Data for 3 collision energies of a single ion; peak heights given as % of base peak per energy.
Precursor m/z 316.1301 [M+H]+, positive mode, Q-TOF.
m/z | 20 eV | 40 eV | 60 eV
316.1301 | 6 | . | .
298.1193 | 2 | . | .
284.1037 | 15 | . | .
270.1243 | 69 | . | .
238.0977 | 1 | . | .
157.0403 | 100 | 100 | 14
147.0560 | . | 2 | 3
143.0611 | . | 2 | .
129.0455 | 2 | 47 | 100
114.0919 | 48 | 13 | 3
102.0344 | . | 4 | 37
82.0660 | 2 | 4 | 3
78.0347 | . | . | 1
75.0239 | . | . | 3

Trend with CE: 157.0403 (C9H5N2O+) dominant early, 129.0455 (C8H5N2+) dominant late.
- Identify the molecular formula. C16H17N3O4
- Which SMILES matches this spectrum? COCC1(C(=O)O)CCCN1C(=O)c1cccc2nccnc12
